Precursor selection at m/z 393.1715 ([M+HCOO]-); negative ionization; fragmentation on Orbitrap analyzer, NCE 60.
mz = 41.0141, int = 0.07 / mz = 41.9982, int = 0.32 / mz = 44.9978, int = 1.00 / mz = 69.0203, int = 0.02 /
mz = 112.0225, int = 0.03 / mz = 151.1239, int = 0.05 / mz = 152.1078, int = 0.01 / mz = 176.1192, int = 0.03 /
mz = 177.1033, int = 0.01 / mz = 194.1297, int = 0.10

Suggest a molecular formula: C16H24N6OS. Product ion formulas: 112.0225 C5H6NS-, 41.9982 CNO-. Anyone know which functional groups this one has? amide; thiazole. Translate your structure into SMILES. s1cc(C)nc1CCNC(=O)CC1(Cn2cnnn2)CCCCC1.
